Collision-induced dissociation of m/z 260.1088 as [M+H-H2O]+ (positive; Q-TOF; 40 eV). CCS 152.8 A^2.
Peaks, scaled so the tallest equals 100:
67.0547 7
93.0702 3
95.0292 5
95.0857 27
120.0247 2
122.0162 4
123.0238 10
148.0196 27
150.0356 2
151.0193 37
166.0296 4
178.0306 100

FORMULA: C15H16FNO3
SMILES: O=C1c2ccc(F)cc2C(=O)N1CC1(O)CCCCC1
